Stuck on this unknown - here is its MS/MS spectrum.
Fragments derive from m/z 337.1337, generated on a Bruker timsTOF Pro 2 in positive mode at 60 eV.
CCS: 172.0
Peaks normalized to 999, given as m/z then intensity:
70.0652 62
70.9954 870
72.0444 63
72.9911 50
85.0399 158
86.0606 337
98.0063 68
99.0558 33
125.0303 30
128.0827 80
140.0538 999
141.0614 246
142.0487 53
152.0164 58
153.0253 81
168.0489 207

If [M+H]+ is correct, the neutral compound is 337.1337 - 1.0073 = 336.1264 Da.
Formula: C15H20N4O3S, +2.4 ppm, RDBE 8 (one of 65 candidates at 10 ppm).
Formulas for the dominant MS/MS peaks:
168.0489 C8H10NOS+, loss of C7H11N3O2
141.0614 C7H11NS+, loss of C8H10N3O3
140.0538 C7H10NS+, loss of C8H11N3O3
86.0606 C4H8NO+, loss of C11H13N3O2S
85.0399 C3H5N2O+, loss of C12H16N2O2S
Putative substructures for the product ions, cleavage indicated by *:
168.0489 *C(=O)Cc1csc(C(C)C)n1
141.0614 *Cc1csc(C(C)C)n1
140.0538 *Cc1csc(C(C)C)n1
86.0606 *C1CN(*)CCO1
The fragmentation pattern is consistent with Cc1nnc(C2CN(C(=O)Cc3csc(C(C)C)n3)CCO2)o1, formula C15H20N4O3S.
